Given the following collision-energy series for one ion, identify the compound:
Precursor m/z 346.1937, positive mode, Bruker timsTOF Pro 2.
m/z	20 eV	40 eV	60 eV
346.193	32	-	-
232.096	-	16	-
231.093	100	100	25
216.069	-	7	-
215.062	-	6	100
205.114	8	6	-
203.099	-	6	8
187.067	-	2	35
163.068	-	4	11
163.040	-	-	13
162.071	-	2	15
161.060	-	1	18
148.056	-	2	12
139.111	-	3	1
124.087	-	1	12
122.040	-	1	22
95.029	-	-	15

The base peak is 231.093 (C13H12FN2O+) when the collision energy is low and 215.062 (C12H8FN2O+) when it is high.
Anyone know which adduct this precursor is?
[M+H]+
Formula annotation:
C19H24FN3O2
Best-matching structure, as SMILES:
CC(C)c1c(C(=O)NCC2CCCOC2)cnn1-c1ccc(F)cc1
